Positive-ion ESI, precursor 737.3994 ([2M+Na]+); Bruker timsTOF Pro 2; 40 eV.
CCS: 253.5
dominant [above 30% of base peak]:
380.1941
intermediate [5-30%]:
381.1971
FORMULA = C20H27N3O3
FRAGMENTS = 380.1941 C20H27N3NaO3+
